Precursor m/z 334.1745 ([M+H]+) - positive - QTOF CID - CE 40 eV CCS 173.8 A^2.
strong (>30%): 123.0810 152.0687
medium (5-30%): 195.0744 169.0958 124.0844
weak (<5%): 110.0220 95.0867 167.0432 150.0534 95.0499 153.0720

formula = C15H22F3N3O2
smiles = C1CC(NC(=O)NC(C)c2cc(C)oc2C)CN1CC(F)(F)F
